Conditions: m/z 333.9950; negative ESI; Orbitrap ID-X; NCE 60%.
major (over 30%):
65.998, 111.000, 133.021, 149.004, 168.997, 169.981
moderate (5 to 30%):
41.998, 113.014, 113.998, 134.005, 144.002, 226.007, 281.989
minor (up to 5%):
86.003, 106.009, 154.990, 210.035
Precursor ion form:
[M-H]-
Mass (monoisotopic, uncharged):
335.0028
Annotated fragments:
168.997 C7H3ClFN2-, 149.004 C8H4ClN-, 133.021 C7H2FN2-, 111.000 C6H4Cl-, 65.998 C3NO-
Formula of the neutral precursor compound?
C15H8Cl2FN3O
What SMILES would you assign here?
N#CC(=NNc1ccc(F)c(Cl)c1)C(=O)c1ccc(Cl)cc1
Proper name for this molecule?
SC99
